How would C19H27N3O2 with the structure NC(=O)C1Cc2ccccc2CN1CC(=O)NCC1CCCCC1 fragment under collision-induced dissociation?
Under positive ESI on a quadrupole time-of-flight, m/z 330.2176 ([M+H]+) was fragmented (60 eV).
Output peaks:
    m/z (Th)           RA        label
     144.081          100     C10H10N+
     130.066           45       C9H8N+
     116.062           41        C9H8+
     115.054           31        C9H7+
     117.069           29        C9H9+
     132.081           27      C9H10N+
